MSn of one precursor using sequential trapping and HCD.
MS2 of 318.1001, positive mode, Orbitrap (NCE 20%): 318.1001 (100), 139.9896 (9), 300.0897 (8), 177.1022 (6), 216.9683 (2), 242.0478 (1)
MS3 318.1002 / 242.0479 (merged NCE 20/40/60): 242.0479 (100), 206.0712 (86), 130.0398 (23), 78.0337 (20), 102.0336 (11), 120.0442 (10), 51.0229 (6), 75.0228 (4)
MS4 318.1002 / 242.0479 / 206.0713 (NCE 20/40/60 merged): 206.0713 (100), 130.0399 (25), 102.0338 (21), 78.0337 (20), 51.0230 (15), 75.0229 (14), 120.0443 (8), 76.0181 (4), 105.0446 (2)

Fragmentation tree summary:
C16H17ClN3O2+, minus C3H8O2 gives C13H9ClN3+, minus ClH gives C13H8N3+
- Adduct: [M+H]+
- What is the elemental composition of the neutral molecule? C16H16ClN3O2
- Annotation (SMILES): O=C(Nc1ccccc1N1CCOCC1)c1cccnc1Cl
